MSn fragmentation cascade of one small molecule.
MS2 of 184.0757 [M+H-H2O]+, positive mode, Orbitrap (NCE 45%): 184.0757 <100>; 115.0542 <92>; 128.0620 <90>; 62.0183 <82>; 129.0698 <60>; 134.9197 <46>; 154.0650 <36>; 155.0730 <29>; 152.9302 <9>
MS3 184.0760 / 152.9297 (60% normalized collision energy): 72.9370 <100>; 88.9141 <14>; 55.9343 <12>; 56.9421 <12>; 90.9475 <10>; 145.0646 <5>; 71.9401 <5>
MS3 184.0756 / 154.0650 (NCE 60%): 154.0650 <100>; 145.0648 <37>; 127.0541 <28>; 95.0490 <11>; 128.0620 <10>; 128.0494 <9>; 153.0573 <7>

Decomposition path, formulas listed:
C12H10NO+, minus CH2O gives C11H8N+
Formula	C12H11NO2
Smiles	Cn1ccc(C(=O)O)c1-c1ccccc1
